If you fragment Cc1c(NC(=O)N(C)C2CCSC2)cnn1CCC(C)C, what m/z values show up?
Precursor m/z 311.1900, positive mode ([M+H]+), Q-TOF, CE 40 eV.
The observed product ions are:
intense (over 30%): 124.0514 [C5H6N3O+], 194.1297 [C10H16N3O+]. moderate (5 to 30%): 87.0268 [C4H7S+].
